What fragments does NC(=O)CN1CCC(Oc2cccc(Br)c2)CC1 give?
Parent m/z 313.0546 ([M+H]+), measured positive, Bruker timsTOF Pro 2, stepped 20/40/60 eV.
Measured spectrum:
MZ:87.0552 h:0.13 id:C3H7N2O+
MZ:96.0810 h:0.87 id:C6H10N+
MZ:131.0497 h:0.24 id:C9H7O+
MZ:141.1027 h:0.50 id:C7H13N2O+
MZ:146.0731 h:0.20 id:C10H10O+
MZ:268.0338 h:0.73 id:C12H15BrNO+
MZ:313.0550 h:1.00 id:C13H18BrN2O2+
CCS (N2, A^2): 169.7
